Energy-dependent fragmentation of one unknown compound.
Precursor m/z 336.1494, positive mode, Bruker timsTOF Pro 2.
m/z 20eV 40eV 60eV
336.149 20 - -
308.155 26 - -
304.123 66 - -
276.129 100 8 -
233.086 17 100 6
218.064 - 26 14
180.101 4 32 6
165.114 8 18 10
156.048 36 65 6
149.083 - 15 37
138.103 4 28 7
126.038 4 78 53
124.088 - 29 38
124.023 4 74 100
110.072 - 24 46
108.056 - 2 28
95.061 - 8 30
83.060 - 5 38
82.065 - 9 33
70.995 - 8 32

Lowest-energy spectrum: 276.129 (C13H18N5S+) on top. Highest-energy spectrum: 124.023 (C6H6NS+) on top.
Adduct	[M+H]+
Fragments	308.155 C14H22N5OS+; 304.123 C14H18N5OS+; 276.129 C13H18N5S+; 233.086 C11H13N4S+; 165.114 C8H13N4+; 156.048 C7H10NOS+; 149.083 C7H9N4+; 138.103 C7H12N3+
Formula	C15H21N5O2S
Smiles	N1(Cc2csc(C(C)OC)n2)CCN(c2cnn(C)c2)C(=O)C1
